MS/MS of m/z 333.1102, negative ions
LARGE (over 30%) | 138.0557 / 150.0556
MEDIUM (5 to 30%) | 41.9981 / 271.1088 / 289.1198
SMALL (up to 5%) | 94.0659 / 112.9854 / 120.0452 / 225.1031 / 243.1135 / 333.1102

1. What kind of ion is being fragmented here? [M-H]-
2. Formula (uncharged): C16H18N2O6
3. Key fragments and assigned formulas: 289.1198 C15H17N2O4-; 271.1088 C15H15N2O3-; 243.1135 C14H15N2O2-; 150.0556 C8H8NO2-; 138.0557 C7H8NO2-; 120.0452 C7H6NO-; 94.0659 C6H8N-; 41.9981 CNO-
4. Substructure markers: 41.9981 = cyanate
5. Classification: Carboxylic acids and derivatives / Amino acids, peptides, and analogues
6. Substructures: carboxylic acid; amide; methoxy; primary amine; benzene ring
7. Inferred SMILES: COc1cccc(C(=O)NC2CC(N)(C(=O)O)C3C(C(=O)O)C23)c1
8. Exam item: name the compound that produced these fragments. (1S,2S,4S,5R,6S)-2-amino-4-((3-methoxybenzene-1-carbonyl)amino)bicyclo(3.1.0)hexane-2,6-dicarboxylic acid
9. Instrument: Orbitrap ID-X
10. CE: NCE 30
